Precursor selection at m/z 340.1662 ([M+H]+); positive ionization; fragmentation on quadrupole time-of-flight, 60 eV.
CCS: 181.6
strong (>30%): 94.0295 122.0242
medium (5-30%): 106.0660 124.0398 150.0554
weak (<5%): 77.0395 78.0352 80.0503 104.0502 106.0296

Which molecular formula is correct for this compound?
C19H21N3O3
Structure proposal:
c1ccccc1N1CCC(N(C)C(=O)c2cccnc2OCC)C1=O
